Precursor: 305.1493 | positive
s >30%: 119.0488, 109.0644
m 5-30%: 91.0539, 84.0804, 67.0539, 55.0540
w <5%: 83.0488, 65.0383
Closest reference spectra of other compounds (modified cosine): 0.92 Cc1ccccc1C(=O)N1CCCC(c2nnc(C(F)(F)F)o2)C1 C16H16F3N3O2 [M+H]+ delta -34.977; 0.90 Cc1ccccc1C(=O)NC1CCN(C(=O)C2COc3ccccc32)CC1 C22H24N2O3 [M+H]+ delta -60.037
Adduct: [M+H]+
Formulas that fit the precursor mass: C16H20N2O4 (-0.9 ppm), C10H21N6O3P (+2.5 ppm), C9H20N8O2S (-3.2 ppm), C11H20F4N2O3 (+3.3 ppm), C7H19F3N8S (+4.9 ppm); 17 CHNOPSFCl formulas within 5 ppm
Suggest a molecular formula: C16H20N2O4
Candidate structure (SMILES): Cc1cccc(C(=O)NCC(=O)NCC2(C(=O)O)CCC2)c1
Instrument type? Orbitrap ID-X
CE: NCE 60%
